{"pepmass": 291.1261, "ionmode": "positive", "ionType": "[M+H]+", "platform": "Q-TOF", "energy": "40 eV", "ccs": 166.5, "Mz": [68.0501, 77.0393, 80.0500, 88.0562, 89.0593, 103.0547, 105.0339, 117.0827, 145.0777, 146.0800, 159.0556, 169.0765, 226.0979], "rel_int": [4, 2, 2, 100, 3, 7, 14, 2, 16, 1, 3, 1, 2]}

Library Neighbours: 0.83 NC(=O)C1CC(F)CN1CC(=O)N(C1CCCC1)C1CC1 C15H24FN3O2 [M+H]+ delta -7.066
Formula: C14H15FN4O2
Fragments: 145.0777 C6H10FN2O+, 88.0562 C4H7FN+, 68.0501 C4H6N+
Smiles: NC(=O)C1CC(F)CN1Cc1nnc(-c2ccccc2)o1
